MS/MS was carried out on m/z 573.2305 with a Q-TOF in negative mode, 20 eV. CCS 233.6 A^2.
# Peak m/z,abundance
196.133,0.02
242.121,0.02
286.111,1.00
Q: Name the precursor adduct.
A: [2M-H]-
Q: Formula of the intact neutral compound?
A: C13H21NO4S
Q: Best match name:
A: 3-[3-(oxan-2-yl)propanamido]thiolane-3-carboxylic acid
Q: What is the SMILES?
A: S1CCC(NC(=O)CCC2CCCCO2)(C(=O)O)C1
